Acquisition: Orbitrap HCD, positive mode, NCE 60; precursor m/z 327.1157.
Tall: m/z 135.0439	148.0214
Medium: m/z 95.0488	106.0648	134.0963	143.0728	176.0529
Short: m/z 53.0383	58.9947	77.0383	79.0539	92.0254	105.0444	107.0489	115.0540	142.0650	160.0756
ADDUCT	[M+H]+
FORMULA	C18H18N2O2S
SMILES	COc1ccccc1C(=O)NC(=S)N1CCCc2ccccc21
NAME	N-(3,4-dihydro-1(2H)-quinolinylcarbonothioyl)-2-methoxybenzamide
